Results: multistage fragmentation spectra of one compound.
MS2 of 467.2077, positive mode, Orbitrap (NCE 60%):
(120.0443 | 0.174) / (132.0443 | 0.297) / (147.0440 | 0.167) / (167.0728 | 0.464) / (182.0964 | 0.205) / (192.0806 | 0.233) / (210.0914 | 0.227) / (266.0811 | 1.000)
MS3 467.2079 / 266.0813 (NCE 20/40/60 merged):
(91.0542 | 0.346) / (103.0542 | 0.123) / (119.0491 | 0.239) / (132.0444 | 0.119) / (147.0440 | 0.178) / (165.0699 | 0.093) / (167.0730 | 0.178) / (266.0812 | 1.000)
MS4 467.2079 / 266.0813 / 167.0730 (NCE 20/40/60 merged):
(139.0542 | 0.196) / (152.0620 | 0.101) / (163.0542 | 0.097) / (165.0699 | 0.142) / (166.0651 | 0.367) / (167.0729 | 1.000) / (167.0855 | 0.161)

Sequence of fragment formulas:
C28H27N4O3+, minus C12H15N3 gives C16H12NO3+, minus C4H3O3 gives C12H9N+
ADDUCT: [M+H]+
FORMULA: C28H26N4O3
SMILES: O=C(Nc1cccc(C(=O)N2CCC(c3c[nH]c4ncccc34)CC2)c1)C1Cc2ccccc2O1
